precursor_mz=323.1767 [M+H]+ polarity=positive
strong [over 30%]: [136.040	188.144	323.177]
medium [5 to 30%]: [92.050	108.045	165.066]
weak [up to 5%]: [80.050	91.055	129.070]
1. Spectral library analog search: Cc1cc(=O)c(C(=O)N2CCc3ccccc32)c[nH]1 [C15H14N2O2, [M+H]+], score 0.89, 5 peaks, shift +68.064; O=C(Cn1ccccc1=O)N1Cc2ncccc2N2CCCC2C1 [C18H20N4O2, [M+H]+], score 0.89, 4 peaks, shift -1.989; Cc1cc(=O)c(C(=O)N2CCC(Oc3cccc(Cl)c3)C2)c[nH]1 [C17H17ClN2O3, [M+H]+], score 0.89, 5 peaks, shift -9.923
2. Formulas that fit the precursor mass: C13H22N8S (+1.9 ppm), C12H27ClN6S (-3.8 ppm), C20H22N2O2 (+4.0 ppm), C12H23F5N2O2 (+4.5 ppm), C15H28FO4P (-4.7 ppm); 27 CHNOPSFCl formulas within 10 ppm
3. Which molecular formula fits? C20H22N2O2
4. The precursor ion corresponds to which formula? C20H23N2O2+
5. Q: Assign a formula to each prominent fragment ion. 188.144 C13H18N+; 165.066 C8H9N2O2+; 136.040 C7H6NO2+; 108.045 C6H6NO+; 92.050 C6H6N+
6. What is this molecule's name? 3-methyl-5-{8-phenyl-6-azaspiro[3.4]octane-6-carbonyl}pyridin-4-ol
7. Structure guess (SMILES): C1C(c2ccccc2)C2(CCC2)CN1C(=O)c1cncc(C)c1O
8. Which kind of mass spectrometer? Bruker timsTOF Pro 2
9. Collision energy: stepped 20/40/60 eV
10. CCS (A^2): 182.7
